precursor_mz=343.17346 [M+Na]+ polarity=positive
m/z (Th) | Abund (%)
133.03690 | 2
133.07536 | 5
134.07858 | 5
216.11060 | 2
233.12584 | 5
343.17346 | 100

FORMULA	C16H24N4O3
FRAGMENTS	233.12584 C11H18N2NaO2+; 133.07536 C8H9N2+
SMILES	Cc1cnc(OC2CCN(C(=O)NCC3CCCO3)CC2)nc1
INSTRUMENT	Orbitrap ID-X
COLLISION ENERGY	20% (normalized)
